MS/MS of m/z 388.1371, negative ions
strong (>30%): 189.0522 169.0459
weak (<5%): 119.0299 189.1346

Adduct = [M-H]-
Formula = C21H21F2NO4
Precursor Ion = C21H20F2NO4-
Fragments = 189.0522 C12H7F2-; 169.0459 C12H6F-
Groups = carboxylic acid; amide; benzene ring; aryl fluoride
Smiles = O=C(O)CCN(C(=O)c1ccc(-c2ccc(F)cc2)cc1F)C1CCOCC1
Instrument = Bruker timsTOF Pro 2
Collision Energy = 40 eV
Ccs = 199.5
